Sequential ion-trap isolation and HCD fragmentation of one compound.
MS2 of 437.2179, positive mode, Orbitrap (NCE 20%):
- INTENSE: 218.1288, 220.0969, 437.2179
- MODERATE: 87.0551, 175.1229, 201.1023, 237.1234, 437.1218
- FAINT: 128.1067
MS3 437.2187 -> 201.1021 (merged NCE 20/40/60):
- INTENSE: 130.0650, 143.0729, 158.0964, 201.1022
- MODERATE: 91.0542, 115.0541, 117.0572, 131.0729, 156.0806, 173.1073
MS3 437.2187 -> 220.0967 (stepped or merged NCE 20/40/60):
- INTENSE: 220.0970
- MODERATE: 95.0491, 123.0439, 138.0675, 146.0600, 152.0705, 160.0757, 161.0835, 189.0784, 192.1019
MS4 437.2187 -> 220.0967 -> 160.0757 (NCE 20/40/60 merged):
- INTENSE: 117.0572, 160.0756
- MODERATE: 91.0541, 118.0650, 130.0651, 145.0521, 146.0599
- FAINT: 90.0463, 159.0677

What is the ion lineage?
C24H29N4O4+ -(C12H16N2O3)-> C12H13N2O+
C24H29N4O4+ -(C12H15N3O)-> C12H14NO3+ -(C2H4O2)-> C10H10NO+
adduct: [M+H]+
formula: C24H28N4O4
smiles: COc1ccc(N2CC(NC(=O)NCCn3c(C)cc4ccccc43)CC2=O)cc1OC
